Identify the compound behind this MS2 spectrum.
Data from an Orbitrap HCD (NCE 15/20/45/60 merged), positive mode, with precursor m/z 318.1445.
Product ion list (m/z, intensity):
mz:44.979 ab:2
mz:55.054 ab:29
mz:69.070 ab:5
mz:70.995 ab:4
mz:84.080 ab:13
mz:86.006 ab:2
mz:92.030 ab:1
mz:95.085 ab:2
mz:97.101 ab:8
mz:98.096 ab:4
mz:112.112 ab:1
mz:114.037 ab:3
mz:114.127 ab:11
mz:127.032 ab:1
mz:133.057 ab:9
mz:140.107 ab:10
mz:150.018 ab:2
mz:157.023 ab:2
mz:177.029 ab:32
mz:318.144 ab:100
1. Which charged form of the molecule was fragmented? [M+H]+
2. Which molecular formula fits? C14H21F2N3OS
3. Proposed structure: C(Nc1nc(CC(=O)N2CCCC(C)C2C)cs1)C(F)F
